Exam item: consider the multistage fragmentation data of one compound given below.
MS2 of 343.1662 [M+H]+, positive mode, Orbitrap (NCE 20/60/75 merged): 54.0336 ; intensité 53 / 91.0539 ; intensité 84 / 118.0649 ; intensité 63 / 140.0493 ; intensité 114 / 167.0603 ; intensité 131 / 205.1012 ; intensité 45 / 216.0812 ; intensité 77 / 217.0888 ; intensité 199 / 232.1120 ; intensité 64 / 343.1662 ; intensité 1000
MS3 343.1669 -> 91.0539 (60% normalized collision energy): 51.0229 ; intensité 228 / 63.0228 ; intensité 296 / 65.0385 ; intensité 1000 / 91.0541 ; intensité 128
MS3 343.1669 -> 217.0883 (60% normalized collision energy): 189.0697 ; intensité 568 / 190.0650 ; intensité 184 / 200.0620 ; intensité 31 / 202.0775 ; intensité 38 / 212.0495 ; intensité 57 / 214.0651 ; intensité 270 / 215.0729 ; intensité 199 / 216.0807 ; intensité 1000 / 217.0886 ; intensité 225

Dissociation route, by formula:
C20H19N6+ -(C13H12N6)-> C7H7+
{"formula": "C20H18N6", "smiles": "Cc1ccc(-c2nc3c(N)nnc(N)c3nc2-c2ccc(C)cc2)cc1"}
